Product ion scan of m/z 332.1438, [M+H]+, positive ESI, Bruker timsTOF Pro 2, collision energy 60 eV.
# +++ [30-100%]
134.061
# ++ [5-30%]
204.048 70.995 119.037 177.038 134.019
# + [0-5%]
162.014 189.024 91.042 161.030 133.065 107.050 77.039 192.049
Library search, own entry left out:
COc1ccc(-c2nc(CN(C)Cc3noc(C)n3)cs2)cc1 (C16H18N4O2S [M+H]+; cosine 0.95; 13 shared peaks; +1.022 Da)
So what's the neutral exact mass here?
331.1354
Candidate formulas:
C15H26NO3PS (-1.7 ppm), C16H26ClNO2S (-2.3 ppm), C17H21N3O2S (+3.2 ppm), C9H17F4N7O2 (-4.4 ppm), C10H21F3N5O2P (-6.0 ppm); 54 CHNOPSFCl formulas within 10 ppm
Formula:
C17H21N3O2S
Fragmentation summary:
204.048 C11H10NOS+; 189.024 C10H7NOS+; 162.014 C7H4N3S+
Tentative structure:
COc1ccc(-c2nc(CN3CCCNC(=O)C3C)cs2)cc1
